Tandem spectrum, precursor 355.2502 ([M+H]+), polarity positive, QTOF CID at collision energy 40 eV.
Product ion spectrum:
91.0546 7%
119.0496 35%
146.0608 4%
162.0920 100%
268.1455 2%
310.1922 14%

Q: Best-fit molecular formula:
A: C21H30N4O
Q: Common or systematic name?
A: dimethyl({2-[4-(1-propyl-1H-pyrazol-5-yl)piperidine-1-carbonyl]phenyl}methyl)amine
Q: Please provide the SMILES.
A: CCCn1nccc1C1CCN(C(=O)c2ccccc2CN(C)C)CC1
